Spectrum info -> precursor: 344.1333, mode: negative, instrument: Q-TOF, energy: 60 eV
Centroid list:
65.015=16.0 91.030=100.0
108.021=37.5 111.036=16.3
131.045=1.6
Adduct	[M-H]-
Formula	C17H17F2N5O
Smiles	Cc1ccc(Cn2nccc2NC(=O)c2ccn(CC(F)F)n2)cc1
